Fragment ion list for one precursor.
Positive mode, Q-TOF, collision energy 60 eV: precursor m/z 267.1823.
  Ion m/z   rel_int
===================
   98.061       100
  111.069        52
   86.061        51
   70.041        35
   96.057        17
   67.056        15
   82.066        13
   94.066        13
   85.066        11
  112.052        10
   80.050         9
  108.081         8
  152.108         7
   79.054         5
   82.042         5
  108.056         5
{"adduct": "[M+H]+", "formula": "C13H22N4O2", "smiles": "CCOC1CC(CN2CCOCC2c2nc[nH]n2)C1"}
